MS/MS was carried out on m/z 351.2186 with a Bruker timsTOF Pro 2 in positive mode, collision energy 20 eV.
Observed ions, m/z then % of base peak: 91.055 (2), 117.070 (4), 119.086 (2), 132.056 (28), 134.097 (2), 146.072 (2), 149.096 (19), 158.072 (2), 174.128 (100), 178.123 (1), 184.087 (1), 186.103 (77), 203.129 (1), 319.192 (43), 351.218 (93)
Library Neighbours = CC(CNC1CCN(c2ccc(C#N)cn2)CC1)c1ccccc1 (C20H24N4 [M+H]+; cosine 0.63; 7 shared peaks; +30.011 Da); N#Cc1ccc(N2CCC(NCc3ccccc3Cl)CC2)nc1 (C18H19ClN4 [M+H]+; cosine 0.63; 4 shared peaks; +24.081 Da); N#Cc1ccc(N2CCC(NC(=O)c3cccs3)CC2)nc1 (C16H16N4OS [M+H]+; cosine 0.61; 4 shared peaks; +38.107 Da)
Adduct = [M+H]+
Formula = C21H26N4O
Fragments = 319.192 C20H23N4+, 186.103 C11H12N3+, 174.128 C12H16N+, 149.096 C10H13O+, 132.056 C7H6N3+
Diagnostic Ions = 91.055 = benzyl/tropylium
Rdbe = 11
Smiles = COC(c1ccccc1)C(C)NC1CCN(c2ccc(C#N)cn2)CC1
Name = 6-{4-[(1-methoxy-1-phenylpropan-2-yl)amino]piperidin-1-yl}pyridine-3-carbonitrile
